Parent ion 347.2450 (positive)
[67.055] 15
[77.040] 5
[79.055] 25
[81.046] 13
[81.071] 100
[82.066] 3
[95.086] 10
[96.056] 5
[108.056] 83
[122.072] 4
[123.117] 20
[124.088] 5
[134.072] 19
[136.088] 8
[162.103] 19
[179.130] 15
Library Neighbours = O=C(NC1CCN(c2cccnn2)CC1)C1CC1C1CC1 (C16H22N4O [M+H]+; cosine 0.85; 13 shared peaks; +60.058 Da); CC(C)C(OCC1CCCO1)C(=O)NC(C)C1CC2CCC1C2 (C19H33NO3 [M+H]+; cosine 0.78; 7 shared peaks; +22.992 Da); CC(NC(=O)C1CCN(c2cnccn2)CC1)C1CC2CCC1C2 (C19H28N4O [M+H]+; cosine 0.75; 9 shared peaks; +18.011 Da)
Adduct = [M+H]+
Candidate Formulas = C19H30N4O2 (+2.4 ppm), C18H35ClN2O2 (-2.8 ppm), C19H38OS2 (+3.8 ppm), C14H30F4N4O (+6.2 ppm); 16 CHNOPSFCl formulas within 10 ppm
Formula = C19H30N4O2
Precursor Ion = C19H31N4O2+
Fragments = 108.056 C5H6N3+; 81.071 C6H9+; 79.055 C6H7+
Smiles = CC(C)(C(=O)NC1CCN(c2cccnn2)CC1)C1CCC(O)CC1
Name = 2-(4-hydroxycyclohexyl)-2-methyl-N-[1-(pyridazin-3-yl)piperidin-4-yl]propanamide
Instrument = Bruker timsTOF Pro 2
Collision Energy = 60 eV
Ccs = 177.3
